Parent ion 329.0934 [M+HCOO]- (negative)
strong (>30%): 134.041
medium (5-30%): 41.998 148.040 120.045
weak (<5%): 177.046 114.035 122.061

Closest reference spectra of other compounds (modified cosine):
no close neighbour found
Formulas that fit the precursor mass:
C19H12N2O (+0.8 ppm), C11H22ClO4P (+2.7 ppm), C11H16N4O3S (+3.1 ppm), C16H13FN2O2 (-3.2 ppm), C8H15ClF2N6O (-4.2 ppm); 17 CHNOPSFCl formulas within 5 ppm
Formula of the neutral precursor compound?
C16H13FN2O2
Loss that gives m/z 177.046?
C8H8O3
Structurally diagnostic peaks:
41.998 = cyanate
Canonical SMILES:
O=C(NCc1cccc(O)c1)c1cc2cc(F)ccc2[nH]1
Which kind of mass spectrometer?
Orbitrap ID-X
Collision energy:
60% (normalized)
